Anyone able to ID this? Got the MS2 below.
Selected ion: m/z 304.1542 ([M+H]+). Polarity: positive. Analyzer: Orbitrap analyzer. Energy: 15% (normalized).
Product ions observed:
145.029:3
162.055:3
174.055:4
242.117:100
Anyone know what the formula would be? C17H21NO4
Enter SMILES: C1(CNC(=O)c2cc3ccccc3o2)(OCCO)CCCC1
So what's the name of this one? N-((1-(2-hydroxyethoxy)cyclopentyl)methyl)benzofuran-2-carboxamide
